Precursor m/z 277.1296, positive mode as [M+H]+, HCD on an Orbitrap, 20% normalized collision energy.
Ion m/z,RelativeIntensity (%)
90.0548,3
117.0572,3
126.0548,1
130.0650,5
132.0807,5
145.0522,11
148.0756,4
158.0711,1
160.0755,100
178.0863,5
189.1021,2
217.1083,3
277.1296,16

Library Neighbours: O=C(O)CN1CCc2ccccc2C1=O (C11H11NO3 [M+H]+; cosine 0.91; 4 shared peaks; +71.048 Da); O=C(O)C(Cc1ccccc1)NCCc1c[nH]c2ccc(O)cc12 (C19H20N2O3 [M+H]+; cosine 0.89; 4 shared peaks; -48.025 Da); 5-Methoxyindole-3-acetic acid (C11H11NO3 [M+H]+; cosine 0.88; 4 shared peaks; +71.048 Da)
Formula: C13H16N4O3
Groups: amide; methoxy; benzene ring
Smiles: COCC(=O)NCc1cn(-c2cccc(OC)c2)nn1
